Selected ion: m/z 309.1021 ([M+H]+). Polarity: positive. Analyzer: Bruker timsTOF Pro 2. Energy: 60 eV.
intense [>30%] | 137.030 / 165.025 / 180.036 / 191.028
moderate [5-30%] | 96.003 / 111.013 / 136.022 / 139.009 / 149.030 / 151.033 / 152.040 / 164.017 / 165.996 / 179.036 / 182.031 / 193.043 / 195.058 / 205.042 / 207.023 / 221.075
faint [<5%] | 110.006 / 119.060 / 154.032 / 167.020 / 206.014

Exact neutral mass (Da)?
308.0943
Calculated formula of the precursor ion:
C13H17N4O3S+
Assigned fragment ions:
191.028 C9H7N2OS+; 180.036 C8H8N2OS+; 137.030 C7H7NS+
Neutral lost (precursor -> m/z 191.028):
C4H10N2O2
Which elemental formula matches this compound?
C13H16N4O3S
Annotated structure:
n1c(C)sc2cc(NC(=O)C(C)NC(N)=O)c(OC)cc12
